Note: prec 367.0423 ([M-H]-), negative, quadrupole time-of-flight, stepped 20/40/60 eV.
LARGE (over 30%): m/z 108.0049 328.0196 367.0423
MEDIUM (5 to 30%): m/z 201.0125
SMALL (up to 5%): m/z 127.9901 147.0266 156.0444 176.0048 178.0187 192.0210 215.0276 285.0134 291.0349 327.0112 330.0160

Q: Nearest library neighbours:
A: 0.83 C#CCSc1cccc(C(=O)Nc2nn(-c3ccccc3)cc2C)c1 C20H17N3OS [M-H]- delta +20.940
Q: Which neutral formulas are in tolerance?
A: C13H18FO7PS (+0.2 ppm), C18H13ClN4OS (-0.8 ppm), C12H17ClF4O4S (+6.4 ppm), C16H14F2N2O2S2 (+8.4 ppm); 180 CHNOPSFCl formulas within 10 ppm
Q: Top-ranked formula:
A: C18H13ClN4OS
Q: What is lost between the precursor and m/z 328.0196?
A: C3H3
Q: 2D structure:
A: C#CCSc1cccc(C(=O)Nc2ccn(-c3ncccc3Cl)n2)c1
Q: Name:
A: N-[1-(3-chloropyridin-2-yl)-1H-pyrazol-3-yl]-3-(prop-2-yn-1-ylsulfanyl)benzamide
